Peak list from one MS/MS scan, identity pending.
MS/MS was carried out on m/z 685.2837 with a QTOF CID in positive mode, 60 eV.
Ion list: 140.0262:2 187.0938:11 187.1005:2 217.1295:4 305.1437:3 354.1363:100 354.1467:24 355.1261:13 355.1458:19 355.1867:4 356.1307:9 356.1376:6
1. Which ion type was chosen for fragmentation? [2M+Na]+
2. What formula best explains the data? C16H21N5OS
3. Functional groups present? amide, tertiary amine, thiophene
4. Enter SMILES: CCc1ccsc1C(=O)N1CC(N2CCn3c(C)nnc3C2)C1
5. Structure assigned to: 1-(3-ethylthiophene-2-carbonyl)-3-{3-methyl-5H,6H,7H,8H-[1,2,4]triazolo[4,3-a]pyrazin-7-yl}azetidine
